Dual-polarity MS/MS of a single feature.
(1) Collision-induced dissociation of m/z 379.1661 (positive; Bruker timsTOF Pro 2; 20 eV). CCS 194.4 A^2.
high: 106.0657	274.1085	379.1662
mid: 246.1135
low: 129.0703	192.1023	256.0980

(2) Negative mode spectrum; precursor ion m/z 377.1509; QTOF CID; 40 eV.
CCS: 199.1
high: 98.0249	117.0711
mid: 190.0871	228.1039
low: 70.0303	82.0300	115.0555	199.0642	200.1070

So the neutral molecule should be 378.1588 from 379.1661 as [M+H]+; 378.1582 from 377.1509 as [M-H]-.
Predicted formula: C22H22N2O4
Product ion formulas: from the [M+H]+ precursor, 274.1085 C15H16NO4+; 246.1135 C14H16NO3+; 106.0657 C7H8N+
Candidate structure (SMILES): O=C(O)C1CN(C(=O)C2CC(=O)N(c3ccccc3)C2)CC1c1ccccc1
Compound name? (3S,4R)-1-(5-oxo-1-phenylpyrrolidine-3-carbonyl)-4-phenylpyrrolidine-3-carboxylic acid
